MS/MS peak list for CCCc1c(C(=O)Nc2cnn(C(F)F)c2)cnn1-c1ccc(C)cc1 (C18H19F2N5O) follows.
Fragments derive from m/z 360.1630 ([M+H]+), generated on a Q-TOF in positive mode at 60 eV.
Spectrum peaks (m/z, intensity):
```
91.055 ... 100
118.065 ... 48
198.079 ... 44
171.092 ... 34
144.080 ... 24
130.066 ... 24
160.112 ... 24
117.058 ... 23
```
